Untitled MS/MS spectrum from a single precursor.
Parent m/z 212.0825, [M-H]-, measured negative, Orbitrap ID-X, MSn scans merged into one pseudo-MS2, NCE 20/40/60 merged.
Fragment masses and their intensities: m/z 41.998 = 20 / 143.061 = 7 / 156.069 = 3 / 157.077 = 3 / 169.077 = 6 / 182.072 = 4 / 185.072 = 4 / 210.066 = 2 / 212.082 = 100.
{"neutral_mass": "213.0902", "formula": "C12H11N3O", "rdbe": "9", "class": "Organoheterocyclic compounds > Pyrrolopyridines", "smiles": "O=C1NCCc2[nH]c(-c3ccncc3)cc21"}
